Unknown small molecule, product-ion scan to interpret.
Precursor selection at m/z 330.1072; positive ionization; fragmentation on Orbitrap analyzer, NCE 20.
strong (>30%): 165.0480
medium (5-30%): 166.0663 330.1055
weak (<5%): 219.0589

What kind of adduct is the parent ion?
[M+H]+
Which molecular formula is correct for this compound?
C17H16FN3OS
Compound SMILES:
Cc1cc(C)c(C#N)c(SCCC(=O)Nc2ccc(F)cc2)n1
Compound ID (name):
3-[(3-cyano-4,6-dimethyl-2-pyridinyl)sulfanyl]-N-(4-fluorophenyl)propanamide
